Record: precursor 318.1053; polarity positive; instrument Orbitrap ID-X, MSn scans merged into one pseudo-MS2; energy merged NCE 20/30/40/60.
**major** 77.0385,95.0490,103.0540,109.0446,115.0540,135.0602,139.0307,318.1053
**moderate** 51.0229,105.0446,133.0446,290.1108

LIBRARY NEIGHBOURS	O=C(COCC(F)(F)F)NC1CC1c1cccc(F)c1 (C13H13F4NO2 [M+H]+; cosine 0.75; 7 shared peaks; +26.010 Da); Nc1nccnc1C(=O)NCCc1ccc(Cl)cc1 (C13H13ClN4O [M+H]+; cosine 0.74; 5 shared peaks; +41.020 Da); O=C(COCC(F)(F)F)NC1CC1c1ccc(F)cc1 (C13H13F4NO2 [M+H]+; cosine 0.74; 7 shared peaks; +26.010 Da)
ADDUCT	[M+H]+
CANDIDATE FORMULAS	C9H13F2N9S (-0.8 ppm), C18H17ClFNO (-0.8 ppm), C7H15F3N7O2P (+1.0 ppm), C11H16F5N3S (-1.5 ppm), C15H18ClF2NO2 (-4.4 ppm); 28 CHNOPSFCl formulas within 5 ppm
FORMULA	C18H17ClFNO
SMILES	O=C(NCCc1ccc(Cl)cc1)C1(c2ccc(F)cc2)CC1
